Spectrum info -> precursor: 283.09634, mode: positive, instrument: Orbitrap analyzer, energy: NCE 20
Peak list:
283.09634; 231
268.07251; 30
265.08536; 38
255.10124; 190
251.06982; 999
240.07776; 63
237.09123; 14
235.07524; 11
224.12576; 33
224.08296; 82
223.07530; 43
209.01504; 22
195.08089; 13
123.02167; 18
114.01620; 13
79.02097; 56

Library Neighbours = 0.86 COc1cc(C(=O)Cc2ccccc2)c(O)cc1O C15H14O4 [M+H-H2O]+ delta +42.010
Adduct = [M+H-H2O]+
Neutral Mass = 300.0998
Candidate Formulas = C17H16O5 (-0.5 ppm), C18H20S2 (-3.4 ppm), C10H13FN6O4 (+4.7 ppm); 25 CHNOPSFCl formulas within 5 ppm
Formula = C17H16O5
Smiles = COc1cccc(C(O)C2OC(=O)c3ccccc32)c1OC
